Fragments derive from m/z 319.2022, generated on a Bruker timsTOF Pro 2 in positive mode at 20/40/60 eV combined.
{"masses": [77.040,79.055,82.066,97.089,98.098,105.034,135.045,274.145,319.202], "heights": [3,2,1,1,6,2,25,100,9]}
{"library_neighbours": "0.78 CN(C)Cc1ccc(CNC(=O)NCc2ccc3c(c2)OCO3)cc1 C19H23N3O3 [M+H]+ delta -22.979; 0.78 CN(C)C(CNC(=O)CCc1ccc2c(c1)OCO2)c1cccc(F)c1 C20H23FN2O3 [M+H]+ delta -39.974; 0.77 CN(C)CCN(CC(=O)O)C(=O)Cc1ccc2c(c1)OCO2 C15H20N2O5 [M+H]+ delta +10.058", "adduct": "[M+H]+", "neutral_mass": "318.1943", "formula": "C18H26N2O3", "smiles": "CN(C)CC1CCCCN1C(=O)CCc1cccc2c1OCO2"}
